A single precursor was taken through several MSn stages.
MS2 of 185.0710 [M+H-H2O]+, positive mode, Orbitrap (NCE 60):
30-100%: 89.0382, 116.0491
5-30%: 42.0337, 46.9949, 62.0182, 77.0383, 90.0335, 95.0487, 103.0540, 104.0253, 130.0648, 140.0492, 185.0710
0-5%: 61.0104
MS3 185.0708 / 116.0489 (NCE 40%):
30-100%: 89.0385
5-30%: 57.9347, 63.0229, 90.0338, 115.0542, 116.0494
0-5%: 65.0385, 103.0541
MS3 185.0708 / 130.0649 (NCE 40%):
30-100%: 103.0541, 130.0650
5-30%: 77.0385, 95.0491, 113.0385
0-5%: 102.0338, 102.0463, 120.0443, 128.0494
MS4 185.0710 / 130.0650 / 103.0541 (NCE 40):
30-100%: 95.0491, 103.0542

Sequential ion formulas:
C11H9N2O+, minus C2HNO gives C9H8N+, minus CHN gives C8H7+
{"formula": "C11H10N2O2", "smiles": "Cc1ccn(-c2ccccc2C(=O)O)n1", "name": "2-(3-methyl-1H-pyrazol-1-yl)benzoic acid"}
